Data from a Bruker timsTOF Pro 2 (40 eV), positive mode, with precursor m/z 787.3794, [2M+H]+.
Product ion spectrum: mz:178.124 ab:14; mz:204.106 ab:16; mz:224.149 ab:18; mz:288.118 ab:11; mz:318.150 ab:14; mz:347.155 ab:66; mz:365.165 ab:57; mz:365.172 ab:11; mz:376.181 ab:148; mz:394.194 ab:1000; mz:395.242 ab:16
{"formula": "C20H25F2N3O3", "smiles": "CC(=O)NCC12CC(C(=O)NCc3cc(F)cc(F)c3)(C1)C1(CCNCC1)O2"}
